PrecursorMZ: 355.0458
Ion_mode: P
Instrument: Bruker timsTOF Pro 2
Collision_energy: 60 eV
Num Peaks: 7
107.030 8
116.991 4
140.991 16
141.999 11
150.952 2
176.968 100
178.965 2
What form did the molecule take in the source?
[M+H]+
What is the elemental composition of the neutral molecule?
C13H17Cl2FN2O2S
Identify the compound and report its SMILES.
CCS(=O)(=O)N1CCN(Cc2ccc(F)c(Cl)c2Cl)CC1
